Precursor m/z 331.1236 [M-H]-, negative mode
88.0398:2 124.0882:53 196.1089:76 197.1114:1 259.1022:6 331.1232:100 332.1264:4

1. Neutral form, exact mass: 332.1307
2. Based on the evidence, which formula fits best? C16H20N4O2S
3. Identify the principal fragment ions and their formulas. 259.1022 C13H15N4S-
4. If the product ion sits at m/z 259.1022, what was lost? C3H4O2
5. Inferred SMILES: c1ccc(-c2nsc(NC3CCN(C(=O)COC)CC3)n2)cc1
6. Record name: 2-methoxy-1-{4-[(3-phenyl-1,2,4-thiadiazol-5-yl)amino]piperidin-1-yl}ethan-1-one
7. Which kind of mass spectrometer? Bruker timsTOF Pro 2
8. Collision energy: 20/40/60 eV combined
9. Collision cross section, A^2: 194.8
